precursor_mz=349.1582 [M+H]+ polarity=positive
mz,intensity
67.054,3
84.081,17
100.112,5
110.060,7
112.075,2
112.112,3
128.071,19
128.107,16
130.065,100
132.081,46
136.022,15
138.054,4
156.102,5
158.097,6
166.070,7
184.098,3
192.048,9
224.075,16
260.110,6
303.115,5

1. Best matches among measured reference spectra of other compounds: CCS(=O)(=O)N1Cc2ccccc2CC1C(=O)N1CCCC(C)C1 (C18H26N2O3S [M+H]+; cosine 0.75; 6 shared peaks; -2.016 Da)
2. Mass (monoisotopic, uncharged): 348.1508
3. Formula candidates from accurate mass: C18H24N2O3S (+0.5 ppm), C13H19F3N6O2 (-3.5 ppm), C18H27ClF2S (+5.5 ppm), C10H25FN4O6S (+8.7 ppm); 65 CHNOPSFCl formulas within 10 ppm
4. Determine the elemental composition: C18H24N2O3S
5. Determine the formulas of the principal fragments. 132.081 C9H10N+; 130.065 C9H8N+; 128.071 C6H10NO2+
6. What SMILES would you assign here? CCOC(=O)N1CCC(C(=O)N2CCCSc3ccccc32)CC1
7. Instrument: Bruker timsTOF Pro 2
8. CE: 40 eV
9. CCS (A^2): 180.2
